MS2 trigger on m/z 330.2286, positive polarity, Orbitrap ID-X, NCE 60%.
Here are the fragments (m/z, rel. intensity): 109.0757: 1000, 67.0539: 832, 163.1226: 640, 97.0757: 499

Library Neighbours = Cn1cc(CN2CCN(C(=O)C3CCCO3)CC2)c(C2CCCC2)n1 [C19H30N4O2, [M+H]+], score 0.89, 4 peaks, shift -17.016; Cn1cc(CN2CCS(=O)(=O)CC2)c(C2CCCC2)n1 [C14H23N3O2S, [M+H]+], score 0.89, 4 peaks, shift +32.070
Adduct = [M+H]+
Candidate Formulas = C18H27N5O (-0.7 ppm), C10H29ClFN9 (-1.6 ppm), C13H27F4N5 (+3.2 ppm), C15H28FN5O2 (-4.2 ppm); 6 CHNOPSFCl formulas within 5 ppm
Formula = C18H27N5O
Fragments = 163.1226 C10H15N2+, 109.0757 C6H9N2+, 97.0757 C5H9N2+, 67.0539 C5H7+
Smiles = Cc1noc(C2CCN(Cc3cn(C)nc3C3CCCC3)CC2)n1
